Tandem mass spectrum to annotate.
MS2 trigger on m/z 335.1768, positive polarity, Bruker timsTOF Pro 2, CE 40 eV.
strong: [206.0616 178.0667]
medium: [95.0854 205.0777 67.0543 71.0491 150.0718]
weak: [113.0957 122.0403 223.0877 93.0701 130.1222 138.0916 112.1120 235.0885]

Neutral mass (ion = [M+H]+): 335.1768 - 1.0073 = 334.1695 Da.
Taking C18H23FN2O3 from the 37 candidates at 10 ppm (+0.8 ppm error, RDBE 8).
Reading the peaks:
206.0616 C11H9FNO2+, loss of C7H15NO
205.0777 C11H10FN2O+, loss of C7H14O2
178.0667 C10H9FNO+, loss of C8H15NO2
95.0854 C7H11+, loss of C11H13FN2O3
67.0543 C5H7+, loss of C13H17FN2O3
Candidate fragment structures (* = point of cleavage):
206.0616 *C(=O)C1CCN(c2ccc(F)cc2)C1=O
178.0667 *C1CCN(c2ccc(F)cc2)C1=O
The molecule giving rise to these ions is C1CCCOC1CCNC(=O)C1CCN(c2ccc(F)cc2)C1=O (C18H23FN2O3).
